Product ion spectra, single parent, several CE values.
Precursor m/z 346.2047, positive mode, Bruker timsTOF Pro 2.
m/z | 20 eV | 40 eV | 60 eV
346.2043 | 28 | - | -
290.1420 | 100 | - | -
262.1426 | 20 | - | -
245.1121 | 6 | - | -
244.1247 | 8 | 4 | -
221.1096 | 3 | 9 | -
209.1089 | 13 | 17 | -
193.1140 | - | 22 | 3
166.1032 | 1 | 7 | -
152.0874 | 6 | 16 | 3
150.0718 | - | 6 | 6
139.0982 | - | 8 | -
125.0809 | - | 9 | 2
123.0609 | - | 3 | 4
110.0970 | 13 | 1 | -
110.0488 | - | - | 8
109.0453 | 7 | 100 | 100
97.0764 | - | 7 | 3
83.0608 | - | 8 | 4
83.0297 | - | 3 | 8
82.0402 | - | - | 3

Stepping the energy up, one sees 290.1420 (C14H17FN5O+) lose its lead to 109.0453 (C7H6F+).
Question: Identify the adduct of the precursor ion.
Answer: [M+H]+
Question: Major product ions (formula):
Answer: 290.1420 C14H17FN5O+; 209.1089 C11H14FN2O+; 193.1140 C11H14FN2+; 152.0874 C9H11FN+; 109.0453 C7H6F+
Question: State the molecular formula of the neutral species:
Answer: C18H24FN5O
Question: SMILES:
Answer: CC(C)(C)n1cc(CN2CCN(Cc3cccc(F)c3)C(=O)C2)nn1
